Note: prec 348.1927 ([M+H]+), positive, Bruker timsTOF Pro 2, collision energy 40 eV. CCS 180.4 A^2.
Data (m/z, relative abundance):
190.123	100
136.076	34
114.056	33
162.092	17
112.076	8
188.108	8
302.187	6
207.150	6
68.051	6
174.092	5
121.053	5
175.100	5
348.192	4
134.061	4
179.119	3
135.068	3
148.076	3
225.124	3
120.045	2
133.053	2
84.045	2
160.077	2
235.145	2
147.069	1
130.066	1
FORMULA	C18H25N3O4
SMILES	COc1ccccc1N1CCC(NC(=O)C2CCC(C(=O)O)N2)CC1
